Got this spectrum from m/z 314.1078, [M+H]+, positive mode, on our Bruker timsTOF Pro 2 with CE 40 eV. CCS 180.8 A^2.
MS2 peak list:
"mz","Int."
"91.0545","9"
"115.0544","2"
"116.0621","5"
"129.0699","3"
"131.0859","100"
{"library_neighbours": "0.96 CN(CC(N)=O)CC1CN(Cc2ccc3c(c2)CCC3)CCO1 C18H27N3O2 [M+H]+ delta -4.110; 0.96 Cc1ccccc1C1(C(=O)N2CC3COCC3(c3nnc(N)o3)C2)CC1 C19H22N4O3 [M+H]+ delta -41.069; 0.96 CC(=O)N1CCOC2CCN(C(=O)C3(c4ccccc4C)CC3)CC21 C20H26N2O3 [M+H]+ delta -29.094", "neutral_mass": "313.0997", "candidate_formulas": "C15H15N5OS (+2.5 ppm), C11H23NO5S2 (-4.0 ppm), C13H25Cl2NOS (-9.2 ppm); 46 CHNOPSFCl formulas within 10 ppm", "formula": "C15H15N5OS", "fragments": "131.0859 C10H11+; 116.0621 C9H8+; 91.0545 C7H7+", "smiles": "c1ncn(Cc2nnc(SCc3ccc4c(c3)CCC4)o2)n1", "name": "2-{[(2,3-dihydro-1H-inden-5-yl)methyl]sulfanyl}-5-[(1H-1,2,4-triazol-1-yl)methyl]-1,3,4-oxadiazole"}
